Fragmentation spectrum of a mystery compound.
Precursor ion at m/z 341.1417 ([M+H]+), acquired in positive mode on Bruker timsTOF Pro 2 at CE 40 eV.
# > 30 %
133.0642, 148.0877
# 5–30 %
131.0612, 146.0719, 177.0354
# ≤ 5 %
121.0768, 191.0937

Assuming [M+H]+, what neutral mass results? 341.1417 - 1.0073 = 340.1344 Da.
The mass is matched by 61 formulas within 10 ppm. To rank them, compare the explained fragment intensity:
C18H17FN4O2 +2.6 ppm, 100%
C10H16N10O4 -3.5 ppm, 100%
C21H16N4O +5.9 ppm, 100%
While C18H17FN4O2 and C10H16N10O4 explain an equal share of the peaks, the assignment goes to C18H17FN4O2 (+2.6 ppm, RDBE 12).
How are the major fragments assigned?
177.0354 C10H6FO2+, loss of C8H12N4
133.0642 C9H9O+, loss of C9H9FN4O
Formula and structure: C18H17FN4O2; Cc1c(C(=O)N2CCCC2c2ccc(N)nn2)oc2ccc(F)cc12
